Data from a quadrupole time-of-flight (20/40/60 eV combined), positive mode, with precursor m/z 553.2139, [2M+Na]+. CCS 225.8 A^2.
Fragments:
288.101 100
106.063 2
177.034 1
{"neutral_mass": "265.1114", "formula": "C14H16FNO3", "fragments": "288.101 C14H16FNNaO3+", "smiles": "O=C(Cc1cccc(F)c1)NC1(C(=O)O)CCCC1"}
